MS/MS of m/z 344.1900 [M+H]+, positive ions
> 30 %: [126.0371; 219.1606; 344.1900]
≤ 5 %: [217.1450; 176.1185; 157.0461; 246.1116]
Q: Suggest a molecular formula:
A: C18H25N5S
Q: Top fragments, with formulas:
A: 219.1606 C12H19N4+; 217.1450 C12H17N4+; 126.0371 C6H8NS+
Q: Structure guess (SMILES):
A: Cc1nc(C)c(CN2CCN(c3ncnc4c3CCCC4)CC2)s1
Q: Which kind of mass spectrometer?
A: Orbitrap ID-X
Q: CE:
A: NCE 30%
